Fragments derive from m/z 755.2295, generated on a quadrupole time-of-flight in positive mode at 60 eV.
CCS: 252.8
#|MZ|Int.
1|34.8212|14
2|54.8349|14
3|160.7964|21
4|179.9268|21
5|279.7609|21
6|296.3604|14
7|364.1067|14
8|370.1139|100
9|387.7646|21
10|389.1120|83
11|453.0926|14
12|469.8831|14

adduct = [2M+Na]+
formula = C18H20F2N2O2S
rdbe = 9
